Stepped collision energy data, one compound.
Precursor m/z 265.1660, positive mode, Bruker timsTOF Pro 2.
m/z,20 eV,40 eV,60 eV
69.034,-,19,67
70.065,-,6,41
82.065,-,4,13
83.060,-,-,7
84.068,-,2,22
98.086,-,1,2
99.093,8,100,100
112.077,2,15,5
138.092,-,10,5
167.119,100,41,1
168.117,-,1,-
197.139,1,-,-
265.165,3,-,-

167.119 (C9H15N2O+) is most intense at low collision energy but is overtaken by 99.093 (C5H11N2+) at high collision energy.
Q: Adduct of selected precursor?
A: [M+H]+
Q: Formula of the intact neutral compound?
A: C13H20N4O2
Q: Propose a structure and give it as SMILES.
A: CCc1nnc(CN2CCN(C(=O)C3CC3)CC2)o1
